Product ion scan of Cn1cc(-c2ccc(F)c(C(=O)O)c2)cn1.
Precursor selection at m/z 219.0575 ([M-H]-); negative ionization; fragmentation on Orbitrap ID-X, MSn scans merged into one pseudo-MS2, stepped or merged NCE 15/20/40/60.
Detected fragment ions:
Tall, above 30% of base peak: 133.033	148.056	175.067
Medium, 5-30%: 105.045	113.027	128.050	134.041	155.061
Short, below 5%: 219.058
